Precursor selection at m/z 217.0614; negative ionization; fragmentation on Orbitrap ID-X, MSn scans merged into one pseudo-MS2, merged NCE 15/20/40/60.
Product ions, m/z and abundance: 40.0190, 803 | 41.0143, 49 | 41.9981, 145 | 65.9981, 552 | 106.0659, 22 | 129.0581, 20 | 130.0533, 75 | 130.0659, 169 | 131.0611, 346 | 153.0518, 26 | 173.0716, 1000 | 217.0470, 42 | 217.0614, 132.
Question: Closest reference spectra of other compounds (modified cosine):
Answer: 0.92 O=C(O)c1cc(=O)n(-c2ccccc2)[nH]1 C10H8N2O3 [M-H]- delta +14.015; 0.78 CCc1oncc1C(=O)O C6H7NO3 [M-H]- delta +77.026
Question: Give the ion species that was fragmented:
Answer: [M-H]-
Question: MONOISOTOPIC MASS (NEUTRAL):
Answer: 218.0691
Question: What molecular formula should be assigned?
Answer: C11H10N2O3
Question: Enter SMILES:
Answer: Cc1ccc(-n2[nH]c(C(=O)O)cc2=O)cc1
